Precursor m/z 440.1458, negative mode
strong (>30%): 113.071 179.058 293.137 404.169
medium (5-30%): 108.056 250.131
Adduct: [M+Cl]-
Neutral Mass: 405.1761
Formula: C17H23N7O5
Fragments: 404.169 C17H22N7O5-, 293.137 C12H17N6O3-, 113.071 C5H9N2O-
Neutral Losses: ClH (hydrogen chloride) to 404.169
Rdbe: 10
Class: Amino acids, peptides, and analogues
Smiles: CN1C(=O)CC(C(=O)NC(Cc2cnc[nH]2)C(=O)N2CCCC2C(N)=O)NC1=O
Name: Taltirelin
Instrument: Orbitrap ID-X
Collision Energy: NCE 15/20/60 merged
